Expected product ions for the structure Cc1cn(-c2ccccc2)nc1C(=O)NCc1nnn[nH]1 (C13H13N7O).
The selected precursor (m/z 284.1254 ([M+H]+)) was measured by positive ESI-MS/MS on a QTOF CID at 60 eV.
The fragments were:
77.0394   100 | 103.0548   24 | 104.0504   34 | 117.0579   32 | 128.0499   37 | 130.0657   41 | 142.0531   67 | 185.0718   35
